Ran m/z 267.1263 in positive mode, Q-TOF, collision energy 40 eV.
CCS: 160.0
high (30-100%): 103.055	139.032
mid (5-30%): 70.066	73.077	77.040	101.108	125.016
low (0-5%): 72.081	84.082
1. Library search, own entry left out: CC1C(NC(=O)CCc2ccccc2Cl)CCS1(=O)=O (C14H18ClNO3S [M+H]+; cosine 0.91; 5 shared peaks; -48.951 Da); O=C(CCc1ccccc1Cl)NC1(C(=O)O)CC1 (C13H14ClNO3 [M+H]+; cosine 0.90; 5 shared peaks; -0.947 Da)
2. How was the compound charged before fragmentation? [M+H]+
3. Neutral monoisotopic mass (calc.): 266.1186
4. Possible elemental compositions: C14H19ClN2O (+1.6 ppm), C11H20ClFN2O2 (-2.7 ppm), C9H19FN4O2S (-8.5 ppm); 17 CHNOPSFCl formulas within 10 ppm
5. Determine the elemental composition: C14H19ClN2O
6. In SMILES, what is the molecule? CN(C(=O)CCc1ccccc1Cl)C1CCNC1
